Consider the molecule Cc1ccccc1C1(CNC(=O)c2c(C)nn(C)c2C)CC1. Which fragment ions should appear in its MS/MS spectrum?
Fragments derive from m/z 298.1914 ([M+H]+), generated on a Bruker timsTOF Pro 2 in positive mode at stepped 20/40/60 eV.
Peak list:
strong (>30%): 137.0714 298.1919
medium (5-30%): 91.0546 105.0702 111.0920 115.0546 117.0702
weak (<5%): 110.0841 129.0699 130.0775 145.1014 154.0978
